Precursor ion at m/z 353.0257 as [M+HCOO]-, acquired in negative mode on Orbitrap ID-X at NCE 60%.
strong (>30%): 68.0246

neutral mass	308.0273
formula	C12H13BrN4O
groups	amide; benzene ring; aryl bromide
smiles	CC(Cn1cncn1)C(=O)Nc1ccc(Br)cc1
